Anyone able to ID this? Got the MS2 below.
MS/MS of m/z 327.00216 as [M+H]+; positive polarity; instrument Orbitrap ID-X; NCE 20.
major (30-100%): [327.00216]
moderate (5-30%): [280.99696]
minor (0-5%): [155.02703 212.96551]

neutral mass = 325.9950
precursor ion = C13H12ClN2O2S2+
fragments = 280.99696 C12H10ClN2S2+
neutral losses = CH2O2 (formic acid (or H2O + CO)) to 280.99696
formula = C13H11ClN2O2S2
rdbe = 9
groups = carboxylic acid, thioether, benzene ring, pyrimidine, aryl chloride
name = [4-[(4-chlorophenyl)sulfanyl]-2-(methylsulfanyl)-5-pyrimidinyl]acetic acid
smiles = CSc1ncc(CC(=O)O)c(Sc2ccc(Cl)cc2)n1
